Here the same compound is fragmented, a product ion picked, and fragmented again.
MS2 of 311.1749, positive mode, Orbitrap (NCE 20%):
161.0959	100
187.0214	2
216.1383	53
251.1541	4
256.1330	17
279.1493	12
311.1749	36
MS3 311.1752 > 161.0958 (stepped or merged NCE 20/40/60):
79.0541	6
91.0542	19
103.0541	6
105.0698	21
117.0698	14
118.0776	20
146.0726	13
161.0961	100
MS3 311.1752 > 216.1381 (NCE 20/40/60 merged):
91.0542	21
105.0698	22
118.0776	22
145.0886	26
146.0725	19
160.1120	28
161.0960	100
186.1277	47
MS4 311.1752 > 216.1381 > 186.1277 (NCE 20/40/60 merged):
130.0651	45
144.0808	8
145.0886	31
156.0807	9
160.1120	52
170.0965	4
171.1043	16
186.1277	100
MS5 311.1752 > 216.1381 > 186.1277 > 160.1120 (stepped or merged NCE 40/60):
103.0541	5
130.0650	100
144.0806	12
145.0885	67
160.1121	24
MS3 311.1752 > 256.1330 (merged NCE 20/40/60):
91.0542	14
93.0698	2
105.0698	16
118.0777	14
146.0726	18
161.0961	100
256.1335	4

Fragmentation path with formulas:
C19H23N2O2+ -(C8H10N2O)-> C11H13O+
C19H23N2O2+ -(C5H5NO)-> C14H18NO+ -(CH2O)-> C13H16N+ -(C2H2)-> C11H14N+
C19H23N2O2+ -(C3H5N)-> C16H18NO2+
1. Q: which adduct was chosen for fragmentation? [M+H]+
2. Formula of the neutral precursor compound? C19H22N2O2
3. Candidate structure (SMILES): CC(C)(C)c1ccc(C(=O)N2CC(Oc3ccncc3)C2)cc1
